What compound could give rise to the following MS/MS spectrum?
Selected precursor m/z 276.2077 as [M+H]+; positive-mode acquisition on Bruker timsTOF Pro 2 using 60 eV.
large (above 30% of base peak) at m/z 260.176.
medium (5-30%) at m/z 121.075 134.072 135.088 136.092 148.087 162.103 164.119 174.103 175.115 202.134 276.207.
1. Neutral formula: C16H25N3O
2. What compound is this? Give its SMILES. Cc1cc(N2CCC3(CCCOC3)C2)nc(C(C)C)n1
